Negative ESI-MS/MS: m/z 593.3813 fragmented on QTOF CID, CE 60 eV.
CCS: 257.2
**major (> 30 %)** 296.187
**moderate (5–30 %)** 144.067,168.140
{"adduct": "[2M-H]-", "neutral_mass": "297.1940", "formula": "C16H27NO4", "smiles": "CC1(C)CCC(CC(=O)N2CCC(O)(C(=O)O)CC2)CC1"}
